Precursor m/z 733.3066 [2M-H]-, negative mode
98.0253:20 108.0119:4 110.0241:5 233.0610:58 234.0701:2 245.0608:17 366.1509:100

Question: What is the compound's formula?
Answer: C17H25N3O4S
Question: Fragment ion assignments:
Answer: 110.0241 C5H4NO2-; 108.0119 C2H6NO2S-; 98.0253 C4H4NO2-
Question: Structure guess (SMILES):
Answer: CCS(=O)(=O)NCCNC(=O)C1CC(=O)N(c2cccc(C)c2C)C1
Question: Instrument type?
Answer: Bruker timsTOF Pro 2
Question: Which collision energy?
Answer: 20/40/60 eV combined
Question: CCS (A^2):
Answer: 267.4
